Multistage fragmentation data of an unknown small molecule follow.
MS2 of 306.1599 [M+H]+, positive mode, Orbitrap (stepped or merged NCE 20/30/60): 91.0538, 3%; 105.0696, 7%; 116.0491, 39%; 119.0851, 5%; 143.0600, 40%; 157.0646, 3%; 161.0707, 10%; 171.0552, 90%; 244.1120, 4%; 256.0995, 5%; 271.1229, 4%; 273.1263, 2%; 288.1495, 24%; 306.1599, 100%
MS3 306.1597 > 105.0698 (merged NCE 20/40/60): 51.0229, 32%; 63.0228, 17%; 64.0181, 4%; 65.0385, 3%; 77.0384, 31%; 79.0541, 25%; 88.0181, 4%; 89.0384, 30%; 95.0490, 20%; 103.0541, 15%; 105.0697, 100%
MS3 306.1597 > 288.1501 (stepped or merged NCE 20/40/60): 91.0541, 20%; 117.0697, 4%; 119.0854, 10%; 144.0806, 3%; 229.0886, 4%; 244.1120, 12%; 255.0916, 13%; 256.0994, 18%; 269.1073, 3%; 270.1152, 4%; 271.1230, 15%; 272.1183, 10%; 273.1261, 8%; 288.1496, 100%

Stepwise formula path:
C19H20N3O+ -(C11H11N3O)-> C8H9+
C19H20N3O+ -(H2O)-> C19H18N3+
Formula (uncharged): C19H19N3O. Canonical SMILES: Cc1cc(C)c(NC(=O)c2cc3ccccc3nc2N)c(C)c1. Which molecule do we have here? 2-amino-N-(2,4,6-trimethylphenyl)quinoline-3-carboxamide.
